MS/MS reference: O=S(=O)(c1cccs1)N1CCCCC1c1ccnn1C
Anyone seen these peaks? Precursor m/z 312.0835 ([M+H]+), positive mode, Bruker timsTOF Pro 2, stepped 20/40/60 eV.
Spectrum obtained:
(82.9958 3) = C4H3S+; (83.0615 14) = C4H7N2+; (98.9907 8); (146.9576 35) = C4H3O2S2+; (150.1034 12) = C8H12N3+; (230.0313 38) = C9H12NO2S2+; (312.0846 100) = C13H18N3O2S2+
Collision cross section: 164.7
